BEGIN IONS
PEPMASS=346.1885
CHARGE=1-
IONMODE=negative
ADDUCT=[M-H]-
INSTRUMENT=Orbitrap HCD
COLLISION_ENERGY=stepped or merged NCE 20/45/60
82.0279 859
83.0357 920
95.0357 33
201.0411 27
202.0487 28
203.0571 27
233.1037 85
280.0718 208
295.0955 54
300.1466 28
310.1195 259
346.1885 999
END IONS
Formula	C17H25N5O3
Smiles	CCOc1cc(CNc2ncn[nH]2)ccc1OCC(=O)NC(C)(C)C
